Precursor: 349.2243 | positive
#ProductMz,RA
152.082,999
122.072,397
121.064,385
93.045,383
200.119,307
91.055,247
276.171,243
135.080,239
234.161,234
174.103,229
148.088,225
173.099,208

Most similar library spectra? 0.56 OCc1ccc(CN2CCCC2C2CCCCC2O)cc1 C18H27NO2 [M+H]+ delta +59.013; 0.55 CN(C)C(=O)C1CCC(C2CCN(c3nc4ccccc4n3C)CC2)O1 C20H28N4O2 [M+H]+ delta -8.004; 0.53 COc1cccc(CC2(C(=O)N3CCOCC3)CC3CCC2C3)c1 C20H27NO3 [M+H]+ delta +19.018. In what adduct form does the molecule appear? [M+H]+. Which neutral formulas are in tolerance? C18H28N4O3 (+2.5 ppm), C15H29F5N2O (-8.6 ppm), C16H27F3N4O (+9.6 ppm), C15H30ClFN6 (-9.8 ppm); 21 CHNOPSFCl formulas within 10 ppm. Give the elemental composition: C18H28N4O3. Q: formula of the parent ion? C18H29N4O3+. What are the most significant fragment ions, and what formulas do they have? 276.171 C15H22N3O2+; 200.119 C12H14N3+; 152.082 C7H10N3O+; 135.080 C9H11O+; 122.072 C6H8N3+; 121.064 C8H9O+; 93.045 C5H5N2+; 91.055 C7H7+. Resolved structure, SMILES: COCc1cc(N2CCC(C3CCC(C(=O)N(C)C)O3)CC2)ncn1. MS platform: Bruker timsTOF Pro 2. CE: 60 eV. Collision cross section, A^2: 181.5.
